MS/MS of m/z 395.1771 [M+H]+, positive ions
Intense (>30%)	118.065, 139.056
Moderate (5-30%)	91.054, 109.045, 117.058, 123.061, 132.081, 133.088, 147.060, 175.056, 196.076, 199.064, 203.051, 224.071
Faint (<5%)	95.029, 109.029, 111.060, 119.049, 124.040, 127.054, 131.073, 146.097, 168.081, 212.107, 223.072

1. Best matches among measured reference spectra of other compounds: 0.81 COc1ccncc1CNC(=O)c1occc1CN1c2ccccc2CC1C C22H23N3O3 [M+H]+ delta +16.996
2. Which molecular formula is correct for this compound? C23H23FN2O3
3. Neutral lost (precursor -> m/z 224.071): C9H14FNO
4. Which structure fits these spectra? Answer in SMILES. CC1Cc2ccccc2N1Cc1ccoc1C(=O)NCc1ccc(F)c(CO)c1
5. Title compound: N-{[4-fluoro-3-(hydroxymethyl)phenyl]methyl}-3-[(2-methyl-2,3-dihydro-1H-indol-1-yl)methyl]furan-2-carboxamide
6. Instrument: Bruker timsTOF Pro 2
7. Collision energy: 60 eV
8. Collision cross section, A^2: 193.9
